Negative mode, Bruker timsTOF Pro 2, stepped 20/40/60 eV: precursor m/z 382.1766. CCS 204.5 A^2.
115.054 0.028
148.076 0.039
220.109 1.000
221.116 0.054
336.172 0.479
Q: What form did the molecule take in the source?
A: [M+HCOO]-
Q: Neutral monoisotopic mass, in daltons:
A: 337.1790
Q: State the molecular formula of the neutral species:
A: C20H23N3O2
Q: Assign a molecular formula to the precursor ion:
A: C21H24N3O4-
Q: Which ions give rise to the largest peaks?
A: 336.172 C20H22N3O2-, 220.109 C11H14N3O2-, 148.076 C9H10NO-
Q: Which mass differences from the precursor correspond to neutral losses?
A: CH2O2 (formic acid from the adduct) to 336.172
Q: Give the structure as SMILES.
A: O=C(NCc1ccnc(OCC2CC2)c1)NC1Cc2ccccc2C1
